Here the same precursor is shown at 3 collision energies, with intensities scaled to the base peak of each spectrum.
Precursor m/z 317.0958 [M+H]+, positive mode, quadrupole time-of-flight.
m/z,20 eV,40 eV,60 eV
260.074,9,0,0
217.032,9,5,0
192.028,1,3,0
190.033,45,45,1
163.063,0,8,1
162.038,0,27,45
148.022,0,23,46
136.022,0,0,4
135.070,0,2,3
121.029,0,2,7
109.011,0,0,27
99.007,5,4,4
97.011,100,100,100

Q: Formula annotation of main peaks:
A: 97.011 C5H5S+
Q: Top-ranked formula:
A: C16H16N2O3S
Q: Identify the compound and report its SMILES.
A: N1(C(=O)c2cccc(OCc3cccs3)c2)CCNC(=O)C1
